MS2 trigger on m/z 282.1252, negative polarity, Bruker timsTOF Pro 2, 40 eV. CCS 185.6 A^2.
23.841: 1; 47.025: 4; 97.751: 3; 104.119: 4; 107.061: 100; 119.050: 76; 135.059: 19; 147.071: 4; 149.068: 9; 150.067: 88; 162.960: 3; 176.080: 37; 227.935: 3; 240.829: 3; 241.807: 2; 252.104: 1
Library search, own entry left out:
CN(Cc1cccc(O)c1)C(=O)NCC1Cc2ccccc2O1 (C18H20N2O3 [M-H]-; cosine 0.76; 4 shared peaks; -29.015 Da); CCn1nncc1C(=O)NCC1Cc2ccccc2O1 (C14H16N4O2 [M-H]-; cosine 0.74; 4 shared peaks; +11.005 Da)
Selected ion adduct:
[M-H]-
Molecular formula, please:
C16H17N3O2
Which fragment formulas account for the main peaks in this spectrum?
150.067 C7H8N3O-, 119.050 C8H7O-, 107.061 C6H7N2-
Which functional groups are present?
amide; benzene ring; pyrazole
Output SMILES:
O=C(NCC1Cc2ccccc2O1)c1cc(C2CC2)[nH]n1
